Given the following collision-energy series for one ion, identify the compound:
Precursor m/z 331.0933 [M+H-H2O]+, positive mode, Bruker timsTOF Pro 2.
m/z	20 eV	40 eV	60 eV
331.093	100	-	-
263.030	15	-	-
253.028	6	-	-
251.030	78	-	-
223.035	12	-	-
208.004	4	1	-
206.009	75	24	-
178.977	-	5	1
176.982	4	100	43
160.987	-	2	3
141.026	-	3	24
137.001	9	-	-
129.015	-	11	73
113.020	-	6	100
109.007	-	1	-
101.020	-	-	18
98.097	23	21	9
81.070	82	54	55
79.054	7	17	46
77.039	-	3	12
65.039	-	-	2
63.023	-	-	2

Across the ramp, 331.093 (C14H17F2N2O3S+) is the base peak at the low end and 113.020 (C6H3F2+) at the high end.
1. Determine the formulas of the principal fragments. 263.030 C9H9F2N2O3S+, 251.030 C8H9F2N2O3S+, 223.035 C7H9F2N2O2S+, 206.009 C7H6F2NO2S+, 176.982 C6H3F2O2S+, 113.020 C6H3F2+, 98.097 C6H12N+, 81.070 C6H9+
2. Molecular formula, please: C14H18F2N2O4S
3. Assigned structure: O=C(CNS(=O)(=O)c1c(F)cccc1F)NCC1(O)CCCC1
